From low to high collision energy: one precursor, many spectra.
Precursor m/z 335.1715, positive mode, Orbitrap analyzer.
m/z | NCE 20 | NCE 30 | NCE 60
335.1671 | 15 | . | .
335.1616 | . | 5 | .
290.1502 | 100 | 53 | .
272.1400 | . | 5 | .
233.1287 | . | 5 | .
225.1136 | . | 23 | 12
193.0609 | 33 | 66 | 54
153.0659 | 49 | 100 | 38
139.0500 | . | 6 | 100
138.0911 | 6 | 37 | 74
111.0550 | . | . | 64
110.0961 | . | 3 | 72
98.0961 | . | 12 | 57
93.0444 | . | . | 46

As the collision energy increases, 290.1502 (C15H20N3O3+) gives way to 139.0500 (C6H7N2O2+) as the dominant ion.
Adduct	[M+H]+
Fragments	290.1502 C15H20N3O3+, 193.0609 C9H9N2O3+, 153.0659 C7H9N2O2+, 139.0500 C6H7N2O2+, 138.0911 C8H12NO+, 111.0550 C5H7N2O+, 110.0961 C7H12N+, 98.0961 C6H12N+
Formula	C16H22N4O4
Name	methyl 6-{2-[(1-carbamoylcyclohexyl)amino]acetamido}pyridine-2-carboxylate
Smiles	C1CCC(NCC(=O)Nc2cccc(C(=O)OC)n2)(C(N)=O)CC1
